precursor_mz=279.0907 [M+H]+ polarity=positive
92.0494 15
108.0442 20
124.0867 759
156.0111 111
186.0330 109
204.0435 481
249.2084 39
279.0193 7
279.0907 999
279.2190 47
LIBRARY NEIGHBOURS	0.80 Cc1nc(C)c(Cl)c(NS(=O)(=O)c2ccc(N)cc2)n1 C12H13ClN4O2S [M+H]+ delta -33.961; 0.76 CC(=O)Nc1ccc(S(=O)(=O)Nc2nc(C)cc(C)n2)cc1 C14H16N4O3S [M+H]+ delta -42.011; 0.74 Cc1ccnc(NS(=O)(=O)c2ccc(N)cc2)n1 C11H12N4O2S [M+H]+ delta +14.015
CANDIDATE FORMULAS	C12H14N4O2S (-1.2 ppm), C13H20Cl2O2 (-2.2 ppm), C6H17Cl2FN6O (+3.3 ppm); 19 CHNOPSFCl formulas within 5 ppm
FORMULA	C12H14N4O2S
FRAGMENTS	186.0330 C6H8N3O2S+; 156.0111 C6H6NO2S+; 124.0867 C6H10N3+
SMILES	Cc1cc(NS(=O)(=O)c2ccc(N)cc2)nc(C)n1
NAME	Sulfisomidine
INSTRUMENT	Orbitrap ID-X
COLLISION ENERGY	20% (normalized)
